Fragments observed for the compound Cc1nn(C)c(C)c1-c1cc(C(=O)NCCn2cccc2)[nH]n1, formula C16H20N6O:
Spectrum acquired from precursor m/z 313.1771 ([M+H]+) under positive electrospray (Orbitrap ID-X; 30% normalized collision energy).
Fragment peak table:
strong (>30%): 203.093 [C10H11N4O+] 246.135 [C12H16N5O+] 295.167 [C16H19N6+]
medium (5-30%): 313.177 [C16H21N6O+]
weak (<5%): 147.092 202.109 [C10H12N5+]
